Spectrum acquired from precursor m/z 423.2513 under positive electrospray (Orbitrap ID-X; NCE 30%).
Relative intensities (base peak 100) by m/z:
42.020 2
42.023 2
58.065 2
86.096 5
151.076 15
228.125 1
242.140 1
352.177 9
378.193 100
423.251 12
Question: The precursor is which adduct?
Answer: [M+H]+
Question: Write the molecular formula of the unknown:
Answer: C23H30N6O2
Question: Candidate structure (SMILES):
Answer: COc1ccc(Cc2nc3c4c(C)c(C)n(CCCN(C)C)c4ncn3n2)cc1OC
